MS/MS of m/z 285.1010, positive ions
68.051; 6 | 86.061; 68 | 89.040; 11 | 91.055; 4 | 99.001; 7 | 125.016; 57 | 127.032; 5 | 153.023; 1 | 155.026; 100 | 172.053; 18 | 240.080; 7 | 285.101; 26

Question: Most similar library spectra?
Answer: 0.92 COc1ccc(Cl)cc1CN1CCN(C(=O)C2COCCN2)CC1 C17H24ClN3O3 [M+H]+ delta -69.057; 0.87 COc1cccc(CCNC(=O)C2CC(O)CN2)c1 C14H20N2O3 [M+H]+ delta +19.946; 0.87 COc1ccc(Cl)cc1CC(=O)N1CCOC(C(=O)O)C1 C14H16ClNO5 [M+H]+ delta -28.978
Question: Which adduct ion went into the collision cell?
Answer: [M+H]+
Question: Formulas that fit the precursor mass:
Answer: C10H20O7S (+2.6 ppm), C13H17ClN2O3 (+3.4 ppm), C11H13F5N2O (-3.8 ppm); 31 CHNOPSFCl formulas within 10 ppm
Question: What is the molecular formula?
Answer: C13H17ClN2O3
Question: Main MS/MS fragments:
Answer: 240.080 C12H15ClNO2+, 172.053 C8H11ClNO+, 155.026 C8H8ClO+, 125.016 C7H6Cl+, 99.001 C5H4Cl+, 89.040 C7H5+, 86.061 C4H8NO+, 68.051 C4H6N+
Question: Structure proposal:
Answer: COc1ccc(Cl)cc1CNC(=O)C1CC(O)CN1
Question: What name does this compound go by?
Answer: N-[(5-chloro-2-methoxyphenyl)methyl]-4-hydroxypyrrolidine-2-carboxamide
Question: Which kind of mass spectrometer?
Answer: Bruker timsTOF Pro 2
Question: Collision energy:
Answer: 20/40/60 eV combined
